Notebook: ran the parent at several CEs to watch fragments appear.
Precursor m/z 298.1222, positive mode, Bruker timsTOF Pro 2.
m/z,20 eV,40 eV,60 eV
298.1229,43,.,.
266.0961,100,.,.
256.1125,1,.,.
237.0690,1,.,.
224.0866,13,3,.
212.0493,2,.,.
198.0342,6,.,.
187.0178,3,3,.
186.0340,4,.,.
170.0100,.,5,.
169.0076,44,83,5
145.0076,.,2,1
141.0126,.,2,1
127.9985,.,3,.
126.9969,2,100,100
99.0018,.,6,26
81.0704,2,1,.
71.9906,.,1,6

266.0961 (C12H16N3O2S+) rules the low-energy spectrum, and 126.9969 (C4H3N2OS+) rules the high-energy one.
1. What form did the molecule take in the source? [M+H]+
2. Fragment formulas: 266.0961 C12H16N3O2S+, 224.0866 C10H14N3OS+, 169.0076 C6H5N2O2S+, 126.9969 C4H3N2OS+, 99.0018 C3H3N2S+
3. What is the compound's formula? C13H19N3O3S
4. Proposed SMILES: COC1CCCN(C(=O)c2csc(NC(C)=O)n2)CC1
